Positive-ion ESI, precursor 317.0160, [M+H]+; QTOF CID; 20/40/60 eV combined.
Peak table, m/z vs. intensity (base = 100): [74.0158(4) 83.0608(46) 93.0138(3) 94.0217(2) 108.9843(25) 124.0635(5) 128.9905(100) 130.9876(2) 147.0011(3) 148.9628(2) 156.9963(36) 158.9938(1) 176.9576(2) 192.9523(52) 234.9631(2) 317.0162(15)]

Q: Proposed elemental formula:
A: C12H10ClFN2O3S
Q: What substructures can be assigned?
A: benzene ring; aryl fluoride; aryl chloride
Q: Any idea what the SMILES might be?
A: O=S(=O)(Cc1nc(C2CC2)no1)c1ccc(F)c(Cl)c1
